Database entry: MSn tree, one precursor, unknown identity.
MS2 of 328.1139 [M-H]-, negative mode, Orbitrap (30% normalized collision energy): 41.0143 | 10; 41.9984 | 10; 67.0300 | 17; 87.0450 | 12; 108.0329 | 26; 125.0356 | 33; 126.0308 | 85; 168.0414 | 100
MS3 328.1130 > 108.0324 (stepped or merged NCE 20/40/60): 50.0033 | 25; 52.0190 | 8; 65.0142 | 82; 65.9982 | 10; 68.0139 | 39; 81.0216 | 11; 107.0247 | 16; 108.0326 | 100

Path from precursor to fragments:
C13H18N3O7- -(C8H14NO6)-> C5H4N2O-
{"formula": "C13H19N3O7", "smiles": "CC(C)C(=O)OCC1OC(n2ccc(NO)nc2=O)C(O)C1O"}
